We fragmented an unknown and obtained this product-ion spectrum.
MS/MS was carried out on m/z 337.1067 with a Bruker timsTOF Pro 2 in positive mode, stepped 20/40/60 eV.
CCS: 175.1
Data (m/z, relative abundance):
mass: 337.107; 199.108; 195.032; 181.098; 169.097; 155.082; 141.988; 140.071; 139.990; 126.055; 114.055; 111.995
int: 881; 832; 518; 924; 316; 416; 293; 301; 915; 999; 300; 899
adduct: [M+H]+
formula: C15H17ClN4O3
rdbe: 9
smiles: CNC(=O)C1CC(=O)N(C2CN(C(=O)c3cncc(Cl)c3)C2)C1
name: 1-[1-(5-chloropyridine-3-carbonyl)azetidin-3-yl]-N-methyl-5-oxopyrrolidine-3-carboxamide
